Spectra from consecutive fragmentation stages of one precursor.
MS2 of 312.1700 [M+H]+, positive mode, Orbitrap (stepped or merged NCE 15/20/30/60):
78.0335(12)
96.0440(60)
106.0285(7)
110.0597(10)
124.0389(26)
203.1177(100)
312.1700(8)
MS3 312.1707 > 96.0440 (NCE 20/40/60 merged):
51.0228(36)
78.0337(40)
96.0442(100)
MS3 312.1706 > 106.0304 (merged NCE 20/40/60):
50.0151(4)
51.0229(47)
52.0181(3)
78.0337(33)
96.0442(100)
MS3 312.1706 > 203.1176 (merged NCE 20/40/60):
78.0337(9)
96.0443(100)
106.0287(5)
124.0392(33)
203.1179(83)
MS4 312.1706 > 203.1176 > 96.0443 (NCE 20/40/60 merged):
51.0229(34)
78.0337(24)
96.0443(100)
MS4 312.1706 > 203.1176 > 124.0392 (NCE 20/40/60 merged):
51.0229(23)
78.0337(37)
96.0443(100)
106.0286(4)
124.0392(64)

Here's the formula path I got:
C18H22N3O2+ -(C13H16N2O)-> C5H6NO+
C18H22N3O2+ -(C6H7NO)-> C12H15N2O+ -(C7H9N)-> C5H6NO+
1. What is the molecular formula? C18H21N3O2
2. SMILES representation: Cc1cc(OCC2CCN(C(=O)c3ccccn3)CC2)ccn1
